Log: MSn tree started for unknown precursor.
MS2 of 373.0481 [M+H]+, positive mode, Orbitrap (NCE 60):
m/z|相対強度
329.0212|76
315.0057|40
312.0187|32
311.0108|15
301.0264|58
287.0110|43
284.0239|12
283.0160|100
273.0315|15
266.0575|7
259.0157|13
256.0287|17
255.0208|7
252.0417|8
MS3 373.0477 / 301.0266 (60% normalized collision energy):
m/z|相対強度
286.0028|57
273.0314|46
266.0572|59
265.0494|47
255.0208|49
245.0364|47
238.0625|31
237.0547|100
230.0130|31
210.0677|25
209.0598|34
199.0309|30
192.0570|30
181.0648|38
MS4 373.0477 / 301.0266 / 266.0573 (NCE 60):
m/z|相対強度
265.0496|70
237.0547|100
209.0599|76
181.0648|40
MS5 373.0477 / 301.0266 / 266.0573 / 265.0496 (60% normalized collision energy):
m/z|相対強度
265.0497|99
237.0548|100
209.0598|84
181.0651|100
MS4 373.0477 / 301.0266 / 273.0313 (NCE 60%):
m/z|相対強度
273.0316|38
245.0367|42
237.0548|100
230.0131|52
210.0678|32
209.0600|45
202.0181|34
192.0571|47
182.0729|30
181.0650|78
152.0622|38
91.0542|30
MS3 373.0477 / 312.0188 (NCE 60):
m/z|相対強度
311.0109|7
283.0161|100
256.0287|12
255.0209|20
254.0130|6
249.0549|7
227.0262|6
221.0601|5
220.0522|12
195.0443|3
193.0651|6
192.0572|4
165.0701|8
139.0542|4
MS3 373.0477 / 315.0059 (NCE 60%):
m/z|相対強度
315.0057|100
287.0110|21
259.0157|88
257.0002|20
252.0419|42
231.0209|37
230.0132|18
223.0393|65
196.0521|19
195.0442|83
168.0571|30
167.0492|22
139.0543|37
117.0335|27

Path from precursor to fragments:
C19H14ClO6+, minus C3H4O2 gives C16H10ClO4+, minus Cl gives C16H10O4+, minus H gives C16H9O4+
C19H14ClO6+, minus C3H4O2 gives C16H10ClO4+, minus CO gives C15H10ClO3+
C19H14ClO6+, minus C2H5O2 gives C17H9ClO4+
C19H14ClO6+, minus C3H6O gives C16H8ClO5+
Formula	C19H13ClO6
Np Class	Polyketides / Xanthones
Name	Austocystin A
Smiles	COc1c(Cl)ccc2oc3cc4c(c(OC)c3c(=O)c12)C1C=COC1O4
